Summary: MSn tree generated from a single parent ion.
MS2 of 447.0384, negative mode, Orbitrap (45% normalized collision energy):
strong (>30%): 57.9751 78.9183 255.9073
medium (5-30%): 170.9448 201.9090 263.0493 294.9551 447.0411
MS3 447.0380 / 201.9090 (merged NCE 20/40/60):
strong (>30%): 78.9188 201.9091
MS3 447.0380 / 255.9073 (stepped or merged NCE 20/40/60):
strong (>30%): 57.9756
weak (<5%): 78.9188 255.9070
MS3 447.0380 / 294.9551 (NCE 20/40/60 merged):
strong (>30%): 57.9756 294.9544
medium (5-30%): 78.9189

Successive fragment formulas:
C20H20BrN2O3S-, minus C12H17NO gives C8H3BrNO2S-
C20H20BrN2O3S-, minus C9H12O2 gives C11H8BrN2OS-
{"adduct": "[M-H]-", "formula": "C20H21BrN2O3S", "smiles": "O=C(NC(=S)N1CCOCC1)c1ccc(OCCc2ccccc2)c(Br)c1"}
